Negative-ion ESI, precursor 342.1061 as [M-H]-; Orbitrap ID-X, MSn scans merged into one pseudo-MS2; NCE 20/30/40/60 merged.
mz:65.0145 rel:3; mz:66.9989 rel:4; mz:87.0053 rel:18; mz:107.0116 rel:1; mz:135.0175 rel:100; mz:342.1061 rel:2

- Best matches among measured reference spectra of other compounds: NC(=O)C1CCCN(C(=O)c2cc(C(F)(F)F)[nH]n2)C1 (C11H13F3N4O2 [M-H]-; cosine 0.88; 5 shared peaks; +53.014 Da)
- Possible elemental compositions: C20H19ClFNO (-1.6 ppm), C15H16F3N3O3 (-2.9 ppm), C14H24Cl2FNO3 (+4.8 ppm), C17H20ClF2NO2 (-4.9 ppm); 39 CHNOPSFCl formulas within 5 ppm
- Elemental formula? C15H16F3N3O3
- Tentative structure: COc1cc(OC)cc(C(=O)NCCn2ccc(C(F)(F)F)n2)c1
